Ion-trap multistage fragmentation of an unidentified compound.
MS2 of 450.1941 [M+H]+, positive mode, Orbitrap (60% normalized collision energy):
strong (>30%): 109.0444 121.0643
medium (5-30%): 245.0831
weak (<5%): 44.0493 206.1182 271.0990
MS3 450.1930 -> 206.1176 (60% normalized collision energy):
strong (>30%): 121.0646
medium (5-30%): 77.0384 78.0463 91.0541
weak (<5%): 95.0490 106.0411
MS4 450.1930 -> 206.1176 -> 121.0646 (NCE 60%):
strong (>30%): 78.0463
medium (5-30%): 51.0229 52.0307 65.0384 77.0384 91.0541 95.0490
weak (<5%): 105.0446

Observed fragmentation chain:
C24H25FN5O3+ -(C12H9FN4O)-> C12H16NO2+ -(C4H7NO)-> C8H9O+
formula: C24H24FN5O3
smiles: COc1ccc(CCC(=O)NCCn2ncc3c(=O)n(Cc4ccccc4F)cnc32)cc1
